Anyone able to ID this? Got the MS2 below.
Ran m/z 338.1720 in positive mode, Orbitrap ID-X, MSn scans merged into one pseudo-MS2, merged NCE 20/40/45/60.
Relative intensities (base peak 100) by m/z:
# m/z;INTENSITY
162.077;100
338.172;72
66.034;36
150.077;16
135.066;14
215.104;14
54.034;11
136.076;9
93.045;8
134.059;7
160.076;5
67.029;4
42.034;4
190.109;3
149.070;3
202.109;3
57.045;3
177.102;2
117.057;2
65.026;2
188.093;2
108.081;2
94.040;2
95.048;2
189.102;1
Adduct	[M+H]+
Neutral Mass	337.1651
Fragments	162.077 C7H8N5+; 160.076 C10H10NO+; 150.077 C6H8N5+; 135.066 C6H7N4+; 134.059 C6H6N4+; 93.045 C5H5N2+; 66.034 C4H4N+; 54.034 C3H4N+
Formula	C17H19N7O
Smiles	Cc1nnc2ccc(N3CC(Cn4nc5c(cc4=O)CCC5)C3)nn12
